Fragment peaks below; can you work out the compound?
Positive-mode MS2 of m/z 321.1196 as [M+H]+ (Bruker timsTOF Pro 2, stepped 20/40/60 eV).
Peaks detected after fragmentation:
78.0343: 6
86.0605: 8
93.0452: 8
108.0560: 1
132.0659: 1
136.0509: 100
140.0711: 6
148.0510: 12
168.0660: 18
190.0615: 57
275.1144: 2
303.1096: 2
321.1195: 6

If [M+H]+ is correct, the neutral compound is 321.1196 - 1.0073 = 320.1123 Da.
10 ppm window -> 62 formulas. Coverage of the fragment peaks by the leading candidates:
C14H16N4O5 +0.8 ppm, 100%
C12H21N2O6P -4.4 ppm, 100%
C13H21ClN2O5 -4.9 ppm, 100%
Equal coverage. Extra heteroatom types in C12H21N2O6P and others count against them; C14H16N4O5 stands (+0.8 ppm, RDBE 9).
Given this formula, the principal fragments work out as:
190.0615 C9H8N3O2+, loss of C5H9NO3
168.0660 C8H10NO3+, loss of C6H7N3O2
148.0510 C7H6N3O+, loss of C7H11NO4
140.0711 C7H10NO2+, loss of C7H7N3O3
136.0509 C6H6N3O+, loss of C8H11NO4
86.0605 C4H8NO+, loss of C10H9N3O4
78.0343 C5H4N+, loss of C9H13N3O5
Annotated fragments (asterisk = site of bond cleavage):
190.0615 *C(=O)CCn1nc2ccccn2c1=O
168.0660 *CCC(=O)N1CCOCC1C(*)=O
148.0510 *Cn1nc2ccccn2c1=O
140.0711 *CCC(=O)N1CCOCC1*
Record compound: 4-(3-{3-oxo-2H,3H-[1,2,4]triazolo[4,3-a]pyridin-2-yl}propanoyl)morpholine-3-carboxylic acid [C14H16N4O5] O=C(O)C1COCCN1C(=O)CCn1nc2ccccn2c1=O
